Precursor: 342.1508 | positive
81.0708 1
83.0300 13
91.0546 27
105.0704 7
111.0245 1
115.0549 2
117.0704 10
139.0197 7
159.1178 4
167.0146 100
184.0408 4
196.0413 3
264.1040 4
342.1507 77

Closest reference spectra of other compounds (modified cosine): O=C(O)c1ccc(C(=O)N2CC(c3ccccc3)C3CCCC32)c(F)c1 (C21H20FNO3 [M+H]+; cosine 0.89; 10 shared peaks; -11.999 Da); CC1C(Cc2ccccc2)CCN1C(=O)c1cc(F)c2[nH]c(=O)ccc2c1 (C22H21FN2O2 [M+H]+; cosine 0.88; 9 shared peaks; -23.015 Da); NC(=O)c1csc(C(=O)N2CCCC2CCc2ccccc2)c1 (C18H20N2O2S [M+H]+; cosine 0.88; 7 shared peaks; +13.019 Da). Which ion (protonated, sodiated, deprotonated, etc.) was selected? [M+H]+. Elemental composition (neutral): C20H20FNO3. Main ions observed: 264.1040 C14H15FNO3+; 196.0413 C9H7FNO3+; 184.0408 C8H7FNO3+; 167.0146 C8H4FO3+; 139.0197 C7H4FO2+; 117.0704 C9H9+; 105.0704 C8H9+; 91.0546 C7H7+. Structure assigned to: 3-fluoro-4-(3-methyl-3-phenylpiperidine-1-carbonyl)benzoic acid. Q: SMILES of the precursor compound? CC1(c2ccccc2)CCCN(C(=O)c2ccc(C(=O)O)cc2F)C1. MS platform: Bruker timsTOF Pro 2. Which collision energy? 20/40/60 eV combined. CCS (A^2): 179.3.
